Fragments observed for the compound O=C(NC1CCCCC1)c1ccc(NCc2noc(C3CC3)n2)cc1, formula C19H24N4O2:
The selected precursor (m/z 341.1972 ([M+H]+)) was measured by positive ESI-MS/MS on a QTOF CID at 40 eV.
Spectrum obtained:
104.050	3
106.066	15
119.061	3
131.061	5
132.045	31
148.087	11
149.071	100
231.150	44
241.108	3
242.093	35
